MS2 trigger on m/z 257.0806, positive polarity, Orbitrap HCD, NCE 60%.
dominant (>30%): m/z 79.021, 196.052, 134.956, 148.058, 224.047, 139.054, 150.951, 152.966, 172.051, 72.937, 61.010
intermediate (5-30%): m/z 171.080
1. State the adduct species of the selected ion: [M+H-H2O]+
2. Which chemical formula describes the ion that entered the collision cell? C15H13O4+
3. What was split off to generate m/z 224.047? CH5O
4. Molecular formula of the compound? C15H14O5
5. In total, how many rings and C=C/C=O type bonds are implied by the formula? 9
6. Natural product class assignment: Shikimates and Phenylpropanoids / Styrylpyrones
7. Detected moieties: lactone; methoxy; benzene ring
8. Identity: Methysticin
9. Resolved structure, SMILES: COC1=CC(=O)OC(C=Cc2ccc3c(c2)OCO3)C1
10. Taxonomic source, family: Piperaceae
